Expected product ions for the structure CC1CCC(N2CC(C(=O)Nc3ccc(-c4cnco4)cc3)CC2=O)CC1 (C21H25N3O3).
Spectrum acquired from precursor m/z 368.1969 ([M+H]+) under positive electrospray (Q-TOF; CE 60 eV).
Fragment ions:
#1 97.1022=22 <C7H13+>
#2 106.0660=61 <C7H8N+>
#3 116.0501=24 <C8H6N+>
#4 118.0660=21 <C8H8N+>
#5 132.0700=34 <C8H8N2+>
#6 133.0768=94 <C8H9N2+>
#7 159.0564=69 <C9H7N2O+>
#8 160.0651=71 <C9H8N2O+>
#9 161.0717=93 <C9H9N2O+>
#10 173.0716=21 <C10H9N2O+>
#11 197.0719=26 <C12H9N2O+>
#12 215.0827=100 <C12H11N2O2+>
CCS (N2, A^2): 202.6
